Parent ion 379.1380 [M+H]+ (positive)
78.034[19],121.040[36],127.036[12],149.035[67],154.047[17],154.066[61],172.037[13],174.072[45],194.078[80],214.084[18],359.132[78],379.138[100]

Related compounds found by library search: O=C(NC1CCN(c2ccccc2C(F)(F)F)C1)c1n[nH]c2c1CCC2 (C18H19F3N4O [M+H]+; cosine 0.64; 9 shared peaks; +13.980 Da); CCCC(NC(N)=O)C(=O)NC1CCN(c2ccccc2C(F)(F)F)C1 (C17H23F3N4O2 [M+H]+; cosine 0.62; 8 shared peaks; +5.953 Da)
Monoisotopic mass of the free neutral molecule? 378.1304
Possible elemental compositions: C14H29Cl2FN2O2S (-0.9 ppm), C18H17F3N4O2 (+1.0 ppm), C13H15FN10O3 (-1.4 ppm), C18H25F3OS2 (+2.2 ppm), C20H18N4O4 (-5.5 ppm); 124 CHNOPSFCl formulas within 10 ppm
Top-ranked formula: C18H17F3N4O2
Which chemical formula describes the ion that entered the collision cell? C18H18F3N4O2+
Write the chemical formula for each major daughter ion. 359.132 C18H17F2N4O2+; 214.084 C11H11F3N+; 149.035 C7H5N2O2+; 121.040 C6H5N2O+; 78.034 C5H4N+
Notes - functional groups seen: amide; aniline nitrogen; benzene ring; pyridine; pyrrolidine; trifluoromethyl
Compound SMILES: O=C(N)c1ccc(C(=O)NC2CCN(c3ccccc3C(F)(F)F)C2)cn1
Which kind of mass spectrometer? Bruker timsTOF Pro 2
Collision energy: stepped 20/40/60 eV
CCS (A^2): 185.8
